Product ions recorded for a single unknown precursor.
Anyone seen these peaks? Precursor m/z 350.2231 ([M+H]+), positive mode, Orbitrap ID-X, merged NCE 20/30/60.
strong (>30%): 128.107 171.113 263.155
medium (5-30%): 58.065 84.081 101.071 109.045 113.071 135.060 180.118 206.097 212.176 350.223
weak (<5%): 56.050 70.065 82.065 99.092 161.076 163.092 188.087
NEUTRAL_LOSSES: C4H9NO (morpholine) to 263.155
Elemental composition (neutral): C19H28FN3O2
Q: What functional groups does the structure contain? tertiary amine, urea, benzene ring, morpholine, pyrrolidine, aryl fluoride
Structure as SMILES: CC(CN1CCOCC1)NC(=O)N1CCCC1Cc1ccc(F)cc1
